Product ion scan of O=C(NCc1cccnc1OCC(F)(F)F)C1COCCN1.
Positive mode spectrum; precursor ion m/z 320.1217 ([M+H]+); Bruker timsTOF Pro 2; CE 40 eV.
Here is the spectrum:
86.0606 100
92.0500 13
162.0534 4
190.0484 66
207.0747 6
CCS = 166.3
